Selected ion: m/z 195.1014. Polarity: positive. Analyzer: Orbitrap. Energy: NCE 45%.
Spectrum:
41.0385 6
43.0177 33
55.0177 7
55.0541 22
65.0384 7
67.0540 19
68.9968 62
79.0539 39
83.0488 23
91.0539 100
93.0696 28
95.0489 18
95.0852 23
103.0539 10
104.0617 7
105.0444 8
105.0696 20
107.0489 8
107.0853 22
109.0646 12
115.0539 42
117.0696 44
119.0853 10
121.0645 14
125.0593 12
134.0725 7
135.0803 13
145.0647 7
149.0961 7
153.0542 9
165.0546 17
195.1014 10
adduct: [M+H]+
formula: C11H14O3
smiles: CCC=Cc1c(OC)cc(=O)oc1C
